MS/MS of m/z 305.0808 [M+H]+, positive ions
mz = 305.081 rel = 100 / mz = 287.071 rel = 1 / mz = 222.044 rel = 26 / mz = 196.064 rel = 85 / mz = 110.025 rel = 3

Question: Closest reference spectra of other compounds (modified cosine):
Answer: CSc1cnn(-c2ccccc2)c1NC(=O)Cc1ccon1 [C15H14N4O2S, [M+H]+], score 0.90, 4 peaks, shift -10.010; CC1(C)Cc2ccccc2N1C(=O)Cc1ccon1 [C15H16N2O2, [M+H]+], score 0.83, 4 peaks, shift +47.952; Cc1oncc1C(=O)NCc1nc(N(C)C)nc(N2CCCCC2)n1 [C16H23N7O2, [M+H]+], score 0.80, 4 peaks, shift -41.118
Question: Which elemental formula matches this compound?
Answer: C14H13ClN4O2
Question: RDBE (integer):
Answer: 10
Question: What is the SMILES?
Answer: CCn1c(NC(=O)Cc2ccon2)nc2cc(Cl)ccc21
Question: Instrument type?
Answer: Bruker timsTOF Pro 2
Question: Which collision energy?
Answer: 20 eV
Question: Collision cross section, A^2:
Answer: 165.5
